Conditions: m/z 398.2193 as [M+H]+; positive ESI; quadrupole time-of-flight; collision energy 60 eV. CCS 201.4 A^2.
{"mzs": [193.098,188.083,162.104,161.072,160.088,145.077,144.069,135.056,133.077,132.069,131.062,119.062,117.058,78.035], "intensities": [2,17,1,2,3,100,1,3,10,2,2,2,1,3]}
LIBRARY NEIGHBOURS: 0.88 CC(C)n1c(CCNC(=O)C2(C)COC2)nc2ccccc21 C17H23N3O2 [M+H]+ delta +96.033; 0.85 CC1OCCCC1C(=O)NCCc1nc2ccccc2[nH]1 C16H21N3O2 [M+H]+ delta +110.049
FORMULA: C21H27N5O3
FRAGMENTS: 188.083 C10H10N3O+; 145.077 C9H9N2+; 135.056 C7H7N2O+; 133.077 C8H9N2+
RDBE: 11
SMILES: COCCn1nc2c(c1C(=O)NCc1c(C)nc3ccccn13)CC(C)OC2C
